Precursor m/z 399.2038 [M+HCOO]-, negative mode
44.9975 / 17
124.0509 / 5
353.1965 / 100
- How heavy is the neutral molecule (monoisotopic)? 354.2056
- Anyone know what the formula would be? C20H26N4O2
- What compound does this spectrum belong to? 1-(3-METHYL-1H-PYRAZOLE-5-CARBONYL)-4-PHENYL-3-(PYRROLIDIN-1-YL)PIPERIDIN-4-OL
- Proposed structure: Cc1cc(C(=O)N2CCC(O)(c3ccccc3)C(N3CCCC3)C2)n[nH]1
- Instrument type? Orbitrap ID-X
- Energy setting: NCE 20%
